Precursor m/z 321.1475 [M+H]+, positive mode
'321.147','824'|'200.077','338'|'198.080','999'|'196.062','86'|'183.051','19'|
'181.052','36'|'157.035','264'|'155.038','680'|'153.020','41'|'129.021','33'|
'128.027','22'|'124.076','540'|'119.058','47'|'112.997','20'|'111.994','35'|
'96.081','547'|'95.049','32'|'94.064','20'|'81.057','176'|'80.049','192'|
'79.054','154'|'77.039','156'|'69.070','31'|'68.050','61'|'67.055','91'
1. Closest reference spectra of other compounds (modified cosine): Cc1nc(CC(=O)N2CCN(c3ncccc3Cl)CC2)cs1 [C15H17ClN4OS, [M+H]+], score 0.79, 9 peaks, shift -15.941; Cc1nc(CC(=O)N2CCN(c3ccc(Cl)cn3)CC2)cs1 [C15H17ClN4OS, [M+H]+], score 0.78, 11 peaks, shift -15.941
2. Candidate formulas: C16H21ClN4O (-0.5 ppm), C12H22FN4O3P (-3.5 ppm), C17H16N6O (+5.2 ppm), C14H26ClN2O2P (-5.7 ppm), C11H23F3N2O3S (+6.5 ppm); 45 CHNOPSFCl formulas within 10 ppm
3. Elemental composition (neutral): C16H21ClN4O
4. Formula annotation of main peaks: 124.076 C7H10NO+, 96.081 C6H10N+, 81.057 C5H7N+, 80.049 C5H6N+, 77.039 C6H5+
5. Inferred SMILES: O=C(C1CC2CNCC21)N1CCN(c2ncccc2Cl)CC1
6. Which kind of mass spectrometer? Bruker timsTOF Pro 2
7. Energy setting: 20/40/60 eV combined
8. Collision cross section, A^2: 183.7
